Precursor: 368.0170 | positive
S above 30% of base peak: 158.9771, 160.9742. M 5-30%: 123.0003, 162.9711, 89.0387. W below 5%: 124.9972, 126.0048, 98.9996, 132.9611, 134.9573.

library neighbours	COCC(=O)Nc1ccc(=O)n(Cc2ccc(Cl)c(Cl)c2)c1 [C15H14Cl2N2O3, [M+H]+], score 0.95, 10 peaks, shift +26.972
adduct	[M+H]+
formula	C13H10Cl2F3N3O2
fragments	89.0387 C7H5+
groups	amide; benzene ring; trifluoromethyl; aryl chloride
smiles	CN(Cc1nc(C(F)(F)F)no1)C(=O)Cc1c(Cl)cccc1Cl
instrument	Bruker timsTOF Pro 2
collision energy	60 eV
ccs	171.9
